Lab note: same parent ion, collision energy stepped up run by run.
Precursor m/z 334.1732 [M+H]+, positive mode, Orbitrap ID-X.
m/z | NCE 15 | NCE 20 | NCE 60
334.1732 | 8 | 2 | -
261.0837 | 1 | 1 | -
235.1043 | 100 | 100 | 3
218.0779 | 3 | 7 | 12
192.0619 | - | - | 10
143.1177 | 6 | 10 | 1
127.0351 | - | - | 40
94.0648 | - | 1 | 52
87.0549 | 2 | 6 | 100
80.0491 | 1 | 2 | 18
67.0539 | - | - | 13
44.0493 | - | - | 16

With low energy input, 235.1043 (C13H13F2N2+) is the prominent product ion; with high energy input, 87.0549 (C3H7N2O+) is.
1. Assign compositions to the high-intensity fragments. 235.1043 C13H13F2N2+; 218.0779 C13H10F2N+; 192.0619 C11H8F2N+; 127.0351 C7H5F2+; 94.0648 C6H8N+; 87.0549 C3H7N2O+; 80.0491 C5H6N+; 44.0493 C2H6N+
2. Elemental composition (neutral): C18H21F2N3O
3. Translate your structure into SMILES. CC(C)(C)NC(=O)N1CCn2cccc2C1c1ccc(F)c(F)c1
